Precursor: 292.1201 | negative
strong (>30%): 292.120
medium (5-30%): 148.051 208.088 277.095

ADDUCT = [M-H]-
CANDIDATE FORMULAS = C16H15N5O (-1.0 ppm), C8H19N7O3S (+1.3 ppm), C8H17ClFN9 (-1.9 ppm), C10H20ClF4N3 (-2.8 ppm); 12 CHNOPSFCl formulas within 5 ppm
FORMULA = C16H15N5O
NEUTRAL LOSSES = CH3 (a methyl radical) to 277.095
SMILES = n1cnc2ccc(C)cc2c1N1Cc2nc(C)[nH]c(=O)c2C1
INSTRUMENT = Orbitrap ID-X
COLLISION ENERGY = NCE 20/45/60 merged
